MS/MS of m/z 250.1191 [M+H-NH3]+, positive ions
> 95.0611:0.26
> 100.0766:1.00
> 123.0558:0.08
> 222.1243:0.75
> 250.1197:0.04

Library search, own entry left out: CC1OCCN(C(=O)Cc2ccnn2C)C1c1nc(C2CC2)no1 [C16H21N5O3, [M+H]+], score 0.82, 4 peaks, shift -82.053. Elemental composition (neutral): C12H18N4O3. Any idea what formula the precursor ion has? C12H16N3O3+. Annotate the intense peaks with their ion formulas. 222.1243 C11H16N3O2+; 123.0558 C6H7N2O+; 100.0766 C5H10NO+; 95.0611 C5H7N2+. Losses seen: CO (carbon monoxide) to 222.1243. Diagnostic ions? 100.0766 = methylene-morpholinium. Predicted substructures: amide; morpholine; pyrazole. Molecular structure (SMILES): CC1OCCN(C(=O)Cc2cnn(C)c2)C1C(N)=O. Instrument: Bruker timsTOF Pro 2. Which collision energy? 20 eV. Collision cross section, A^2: 152.2.
